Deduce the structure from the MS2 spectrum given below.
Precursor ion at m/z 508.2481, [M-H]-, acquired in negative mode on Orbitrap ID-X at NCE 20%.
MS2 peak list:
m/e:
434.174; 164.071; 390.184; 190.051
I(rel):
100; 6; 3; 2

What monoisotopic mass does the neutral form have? 509.2560. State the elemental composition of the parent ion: C25H38N3O6S-. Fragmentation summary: 434.174 C21H28N3O5S-; 164.071 C9H10NO2-. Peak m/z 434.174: C21H28N3O5S-. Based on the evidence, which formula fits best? C25H39N3O6S. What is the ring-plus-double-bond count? 8. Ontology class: Carboxylic acids and derivatives / Amino acids, peptides, and analogues. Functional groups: carboxylic acid; amide; carbamate; thioether; benzene ring. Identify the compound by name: Boc-Met-Leu-Phe-OH. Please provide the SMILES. CSCCC(NC(=O)OC(C)(C)C)C(=O)NC(CC(C)C)C(=O)NC(Cc1ccccc1)C(=O)O.
